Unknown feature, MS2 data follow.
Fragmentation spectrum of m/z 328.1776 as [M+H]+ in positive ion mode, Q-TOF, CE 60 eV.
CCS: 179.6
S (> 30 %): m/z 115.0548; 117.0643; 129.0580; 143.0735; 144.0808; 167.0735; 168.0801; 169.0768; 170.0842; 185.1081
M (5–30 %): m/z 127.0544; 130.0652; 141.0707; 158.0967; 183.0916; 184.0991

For [M+H]+ the neutral molecule weighs 328.1776 - 1.0073 = 327.1703.
10 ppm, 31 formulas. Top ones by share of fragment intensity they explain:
C14H22FN5O3 -1.1 ppm, 64%
C17H21N5O2 +2.4 ppm, 100%
C12H19F2N9 -8.6 ppm, 91%
C22H21N3 -9.9 ppm, 93%
C15H20F3N5 +9.9 ppm, 76%
Formula C17H21N5O2 matches the most product ion signal (+2.4 ppm, 10 rings plus double bonds).
Which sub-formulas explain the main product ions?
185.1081 C12H13N2+, loss of C5H9N3O2
184.0991 C12H12N2+, loss of C5H10N3O2
183.0916 C12H11N2+, loss of C5H11N3O2
170.0842 C11H10N2+, loss of C6H12N3O2
169.0768 C11H9N2+, loss of C6H13N3O2
168.0801 C12H10N+, loss of C5H12N4O2
167.0735 C12H9N+, loss of C5H13N4O2
Substructure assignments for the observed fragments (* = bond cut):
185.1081 *Cc1ccccc1-n1nc(C)cc1C
184.0991 *Cc1ccccc1-n1nc(C)cc1C
183.0916 *Cc1ccccc1-n1nc(C)cc1C
170.0842 *c1ccccc1-n1nc(C)cc1C
Verdict: Cc1cc(C)n(-c2ccccc2CNC(=O)N2CCNC(=O)C2)n1 (formula C17H21N5O2).
